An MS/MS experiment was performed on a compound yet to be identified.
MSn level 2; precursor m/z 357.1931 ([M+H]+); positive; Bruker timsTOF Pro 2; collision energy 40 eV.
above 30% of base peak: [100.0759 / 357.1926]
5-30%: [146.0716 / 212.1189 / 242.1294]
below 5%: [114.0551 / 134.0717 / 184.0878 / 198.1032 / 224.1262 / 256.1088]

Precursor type [M+H]+; M(neutral) = 357.1931 - 1.0073 = 356.1858 Da.
formula_candidates=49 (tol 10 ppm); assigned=C19H24N4O3; error=+2.8 ppm; rdbe=10
Explaining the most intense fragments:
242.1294 C14H16N3O+, loss of C5H9NO2
212.1189 C13H14N3+, loss of C6H11NO3
198.1032 C12H12N3+, loss of C7H13NO3
146.0716 C8H8N3+, loss of C11H17NO3
100.0759 C5H10NO+, loss of C14H15N3O2; methylene-morpholinium
Substructure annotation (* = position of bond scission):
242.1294 *C12CCOCC1CN(c1cc(C)ncc1C#N)C2
Taken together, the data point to 4-[7a-(morpholine-4-carbonyl)-octahydropyrano[3,4-c]pyrrol-2-yl]-6-methylpyridine-3-carbonitrile (C19H24N4O3; Cc1cc(N2CC3COCCC3(C(=O)N3CCOCC3)C2)c(C#N)cn1).
